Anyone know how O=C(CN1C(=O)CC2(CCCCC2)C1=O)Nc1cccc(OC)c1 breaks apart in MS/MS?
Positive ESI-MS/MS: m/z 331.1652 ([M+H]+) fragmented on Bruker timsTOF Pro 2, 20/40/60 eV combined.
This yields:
67.0546 9 C5H7+
79.0544 4 C6H7+
81.0701 6 C6H9+
91.0549 2 C7H7+
93.0706 3 C7H9+
95.0861 44 C7H11+
107.0864 3 C8H11+
109.0655 8 C7H9O+
109.1018 23 C8H13+
123.0813 13 C8H11O+
124.1130 4 C8H14N+
152.1078 30 C9H14NO+
180.1027 100 C10H14NO2+
208.0975 31 C11H14NO3+
313.1540 4 C18H21N2O3+
331.1653 12 C18H23N2O4+
CCS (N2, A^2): 184.9
